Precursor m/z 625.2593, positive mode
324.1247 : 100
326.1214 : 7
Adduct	[2M+Na]+
Neutral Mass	301.1348
Formula	C14H23NO4S
Fragments	324.1247 C14H23NNaO4S+
Instrument	Bruker timsTOF Pro 2
Collision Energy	20/40/60 eV combined
Ccs	256.2
